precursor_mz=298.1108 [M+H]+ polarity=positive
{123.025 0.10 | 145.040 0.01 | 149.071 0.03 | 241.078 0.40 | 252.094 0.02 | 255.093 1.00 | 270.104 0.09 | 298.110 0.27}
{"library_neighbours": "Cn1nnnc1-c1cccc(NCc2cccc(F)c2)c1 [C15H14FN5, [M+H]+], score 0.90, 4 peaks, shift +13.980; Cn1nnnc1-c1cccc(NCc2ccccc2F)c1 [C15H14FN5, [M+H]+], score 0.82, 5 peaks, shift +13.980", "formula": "C15H12FN5O", "groups": "amide, benzene ring, aryl fluoride", "smiles": "Cn1nnnc1-c1cccc(NC(=O)c2ccccc2F)c1", "instrument": "Bruker timsTOF Pro 2", "collision_energy": "20 eV", "ccs": "170.3"}
